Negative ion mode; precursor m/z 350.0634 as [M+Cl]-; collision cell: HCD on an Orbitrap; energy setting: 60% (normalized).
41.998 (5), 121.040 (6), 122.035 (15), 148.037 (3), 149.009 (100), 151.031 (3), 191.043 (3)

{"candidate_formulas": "C12H12F3N5O2 (-1.0 ppm), C17H17NO3S (+3.4 ppm), C15H14FN5S (-4.4 ppm); 23 CHNOPSFCl formulas within 5 ppm", "formula": "C12H12F3N5O2", "groups": "amide, pyrazole, trifluoromethyl", "smiles": "Cc1cc(NC(=O)C(C)n2nc(C(F)(F)F)ccc2=O)n[nH]1"}
